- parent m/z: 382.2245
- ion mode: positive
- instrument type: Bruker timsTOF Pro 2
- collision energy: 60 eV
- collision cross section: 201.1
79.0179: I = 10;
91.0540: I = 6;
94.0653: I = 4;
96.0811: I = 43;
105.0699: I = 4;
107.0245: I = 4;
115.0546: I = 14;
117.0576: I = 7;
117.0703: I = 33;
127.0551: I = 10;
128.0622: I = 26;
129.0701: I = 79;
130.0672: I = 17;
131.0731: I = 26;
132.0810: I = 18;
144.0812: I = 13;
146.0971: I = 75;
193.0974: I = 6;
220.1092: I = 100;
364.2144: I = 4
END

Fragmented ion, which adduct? [M+H]+. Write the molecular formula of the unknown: C21H27N5O2. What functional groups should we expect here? amide; secondary amine; benzene ring; piperidine; pyrazole. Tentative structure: O=C(NCC1NCCc2ccccc21)c1cc2n(n1)CC1(CCNCC1)OC2.
